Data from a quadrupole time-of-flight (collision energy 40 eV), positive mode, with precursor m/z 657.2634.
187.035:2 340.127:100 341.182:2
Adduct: [2M+Na]+
Neutral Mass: 317.1376
Formula: C16H19N3O4
